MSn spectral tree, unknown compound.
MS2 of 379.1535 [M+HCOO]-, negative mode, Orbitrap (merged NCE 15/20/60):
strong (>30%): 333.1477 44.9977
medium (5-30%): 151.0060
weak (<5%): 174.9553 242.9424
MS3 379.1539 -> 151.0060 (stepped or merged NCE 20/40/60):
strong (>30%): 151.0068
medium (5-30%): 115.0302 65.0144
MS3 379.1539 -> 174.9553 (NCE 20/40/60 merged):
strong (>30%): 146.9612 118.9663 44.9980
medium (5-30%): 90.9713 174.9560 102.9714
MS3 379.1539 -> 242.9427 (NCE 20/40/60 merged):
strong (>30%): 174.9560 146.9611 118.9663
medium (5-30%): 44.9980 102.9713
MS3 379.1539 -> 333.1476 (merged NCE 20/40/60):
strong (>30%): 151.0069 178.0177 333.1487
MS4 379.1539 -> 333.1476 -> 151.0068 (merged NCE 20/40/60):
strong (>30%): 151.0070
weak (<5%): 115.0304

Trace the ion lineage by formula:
C18H24ClN4O3- -(CH2O2)-> C17H22ClN4O-
{"formula": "C17H23ClN4O", "smiles": "CC(C)(C)CC(C)(C)NC(=O)c1cc(-n2cnnc2)ccc1Cl", "name": "2-chloro-N-(1,1,3,3-tetramethylbutyl)-5-(4H-1,2,4-triazol-4-yl)benzamide"}
